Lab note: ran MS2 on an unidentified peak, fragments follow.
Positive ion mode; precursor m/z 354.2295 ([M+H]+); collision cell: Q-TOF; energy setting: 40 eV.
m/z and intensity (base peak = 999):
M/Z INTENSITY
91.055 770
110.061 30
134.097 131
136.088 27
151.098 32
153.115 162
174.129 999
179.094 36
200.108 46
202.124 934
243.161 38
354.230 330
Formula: C20H27N5O
Smiles: O=C(C1CCCN(Cc2ccccc2)C1)N1CCC(c2nnc[nH]2)CC1
